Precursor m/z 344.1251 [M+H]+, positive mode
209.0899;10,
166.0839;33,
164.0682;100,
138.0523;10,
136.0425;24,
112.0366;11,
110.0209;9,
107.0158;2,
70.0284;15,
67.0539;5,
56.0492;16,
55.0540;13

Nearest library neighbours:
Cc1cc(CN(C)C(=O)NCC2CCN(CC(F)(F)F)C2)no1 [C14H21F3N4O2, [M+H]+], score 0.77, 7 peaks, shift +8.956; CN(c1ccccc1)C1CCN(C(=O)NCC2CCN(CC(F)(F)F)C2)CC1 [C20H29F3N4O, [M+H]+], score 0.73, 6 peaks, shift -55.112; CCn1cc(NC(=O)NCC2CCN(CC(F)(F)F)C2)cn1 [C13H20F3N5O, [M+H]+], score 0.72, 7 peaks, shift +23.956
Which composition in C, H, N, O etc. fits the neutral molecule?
C12H20F3N3O3S
Which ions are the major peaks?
166.0839 C7H11F3N+; 164.0682 C7H9F3N+; 136.0425 C4H10NO2S+; 70.0284 C3H4NO+; 56.0492 C3H6N+
SMILES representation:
O=C(NCC1CCN(CC(F)(F)F)C1)N1CCS(=O)(=O)CC1
MS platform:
Orbitrap ID-X
Collision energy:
NCE 60
